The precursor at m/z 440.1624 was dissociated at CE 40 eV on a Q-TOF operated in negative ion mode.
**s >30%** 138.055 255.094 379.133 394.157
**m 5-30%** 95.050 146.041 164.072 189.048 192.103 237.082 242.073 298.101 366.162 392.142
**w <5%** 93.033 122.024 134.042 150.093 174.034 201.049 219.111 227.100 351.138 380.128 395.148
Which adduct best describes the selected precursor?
[M+HCOO]-
Suggest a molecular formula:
C22H22FN3O3
Resolved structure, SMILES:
Cc1cc(C(=O)NC2CCN(C(=O)c3cnc4ccc(F)cc4c3)CC2)c(C)o1
